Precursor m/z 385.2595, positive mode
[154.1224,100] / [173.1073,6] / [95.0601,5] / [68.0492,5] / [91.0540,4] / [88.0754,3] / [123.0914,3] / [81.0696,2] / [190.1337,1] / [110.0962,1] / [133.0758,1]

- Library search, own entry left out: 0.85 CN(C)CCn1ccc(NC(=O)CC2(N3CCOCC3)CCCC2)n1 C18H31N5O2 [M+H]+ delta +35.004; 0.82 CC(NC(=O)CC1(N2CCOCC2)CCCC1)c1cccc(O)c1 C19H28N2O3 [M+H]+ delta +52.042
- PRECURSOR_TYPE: [M+H]+
- Formula: C22H32N4O2
- Substructure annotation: amide; tertiary amine; morpholine; pyrrolidine; pyrazole
- In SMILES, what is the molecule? Cn1nccc1C1=CC2CCC(C1)N2C(=O)CC1(N2CCOCC2)CCCC1
- Instrument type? Orbitrap ID-X
- Collision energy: NCE 60%
